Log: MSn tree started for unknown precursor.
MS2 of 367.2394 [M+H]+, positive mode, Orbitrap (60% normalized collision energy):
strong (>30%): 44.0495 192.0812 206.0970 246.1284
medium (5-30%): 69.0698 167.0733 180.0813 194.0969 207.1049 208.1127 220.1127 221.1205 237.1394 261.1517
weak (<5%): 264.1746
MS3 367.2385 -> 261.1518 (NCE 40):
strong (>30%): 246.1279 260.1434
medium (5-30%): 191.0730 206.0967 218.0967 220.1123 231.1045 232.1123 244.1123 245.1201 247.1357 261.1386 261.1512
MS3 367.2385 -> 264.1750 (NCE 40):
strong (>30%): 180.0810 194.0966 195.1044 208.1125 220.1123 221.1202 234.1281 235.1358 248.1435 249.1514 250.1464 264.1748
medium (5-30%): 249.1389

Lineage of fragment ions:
C23H31N2O2+ -(C4H12NO2)-> C19H19N+
C23H31N2O2+ -(C4H9NO2)-> C19H22N+
1. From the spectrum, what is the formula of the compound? C23H30N2O2
2. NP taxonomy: Alkaloids / Tryptophan alkaloids
3. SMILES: C=CC(C)(C)c1[nH]c2cccc3c2c1CC1C3C(OC(C)=O)C(C)CN1C
4. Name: Fumigaclavine C
